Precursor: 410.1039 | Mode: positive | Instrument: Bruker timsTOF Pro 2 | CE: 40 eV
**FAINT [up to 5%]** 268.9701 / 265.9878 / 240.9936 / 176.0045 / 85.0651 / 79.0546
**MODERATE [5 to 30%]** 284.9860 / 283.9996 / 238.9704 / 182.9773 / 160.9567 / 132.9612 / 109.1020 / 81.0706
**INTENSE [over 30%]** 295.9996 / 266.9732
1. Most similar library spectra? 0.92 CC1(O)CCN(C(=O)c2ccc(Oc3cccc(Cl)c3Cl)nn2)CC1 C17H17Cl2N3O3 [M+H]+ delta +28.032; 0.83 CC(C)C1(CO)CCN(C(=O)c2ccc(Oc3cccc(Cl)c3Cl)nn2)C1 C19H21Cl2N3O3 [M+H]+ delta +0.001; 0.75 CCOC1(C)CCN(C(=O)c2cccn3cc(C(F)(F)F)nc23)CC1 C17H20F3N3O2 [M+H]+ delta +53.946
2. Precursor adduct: [M+H]+
3. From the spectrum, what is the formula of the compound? C19H21Cl2N3O3
4. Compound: 3-{1-[6-(2,3-dichlorophenoxy)pyridazine-3-carbonyl]-2-methylpyrrolidin-2-yl}propan-1-ol
5. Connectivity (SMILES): CC1(CCCO)CCCN1C(=O)c1ccc(Oc2cccc(Cl)c2Cl)nn1
